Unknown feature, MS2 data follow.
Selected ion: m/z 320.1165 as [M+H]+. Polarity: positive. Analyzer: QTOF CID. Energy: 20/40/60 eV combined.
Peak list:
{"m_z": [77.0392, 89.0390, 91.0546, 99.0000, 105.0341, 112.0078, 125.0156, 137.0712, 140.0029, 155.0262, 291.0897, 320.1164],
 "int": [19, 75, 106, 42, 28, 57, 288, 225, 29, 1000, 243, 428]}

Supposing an [M+H]+ ion, M works out to 320.1165 - 1.0073 = 319.1092 Da.
Mass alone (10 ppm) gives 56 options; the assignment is C16H18ClN3O2, error +1.5 ppm, RDBE 9.
Assign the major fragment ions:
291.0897 C15H16ClN2O2+, loss of CH3N
155.0262 C8H8ClO+, loss of C8H11N3O
137.0712 C7H9N2O+, loss of C9H10ClNO
125.0156 C7H6Cl+, loss of C9H13N3O2; chlorobenzyl
112.0078 C6H5Cl+, loss of C10H14N3O2
91.0546 C7H7+, loss of C9H12ClN3O2; benzyl/tropylium
89.0390 C7H5+, loss of C9H14ClN3O2
Rough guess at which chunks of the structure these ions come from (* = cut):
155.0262 *Cc1cc(OC)ccc1Cl
125.0156 *Cc1cc(*)ccc1Cl
112.0078 *c1ccc(Cl)c(*)c1
Conclusion: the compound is COc1ccc(Cl)c(Cn2cnc3c(c2=O)CCNCC3)c1, formula C16H18ClN3O2.
